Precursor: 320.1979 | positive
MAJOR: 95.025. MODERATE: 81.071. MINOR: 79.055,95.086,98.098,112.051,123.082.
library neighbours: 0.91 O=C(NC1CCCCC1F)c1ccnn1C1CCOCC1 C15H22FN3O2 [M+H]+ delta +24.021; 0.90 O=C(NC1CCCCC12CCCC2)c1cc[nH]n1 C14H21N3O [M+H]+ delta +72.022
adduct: [M+H]+
formula: C17H25N3O3
fragments: 95.025 C4H3N2O+, 81.071 C6H9+
groups: carboxylic acid, amide, pyrazole
smiles: O=C(O)CC1(NC(=O)c2ccnn2C2CCCC2)CCCCC1
instrument: Bruker timsTOF Pro 2
collision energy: 60 eV
ccs: 178.9
